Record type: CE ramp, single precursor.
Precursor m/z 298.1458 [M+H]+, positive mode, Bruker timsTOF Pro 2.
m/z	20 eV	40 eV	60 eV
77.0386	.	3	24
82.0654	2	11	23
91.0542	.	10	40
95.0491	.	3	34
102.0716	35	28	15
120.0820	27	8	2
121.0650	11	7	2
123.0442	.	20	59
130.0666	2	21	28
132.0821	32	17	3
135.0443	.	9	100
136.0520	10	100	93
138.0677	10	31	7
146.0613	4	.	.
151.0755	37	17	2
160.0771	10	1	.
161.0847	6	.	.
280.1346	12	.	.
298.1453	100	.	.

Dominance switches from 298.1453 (C15H21FNO4+) to 135.0443 (C8H7O2+) across the collision energy range.
Formula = C15H20FNO4
Name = 1-[(2S,4S)-4-fluoro-2-(hydroxymethyl)pyrrolidin-1-yl]-2-(2-methoxy-4-methylphenoxy)ethan-1-one
Smiles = COc1cc(C)ccc1OCC(=O)N1CC(F)CC1CO
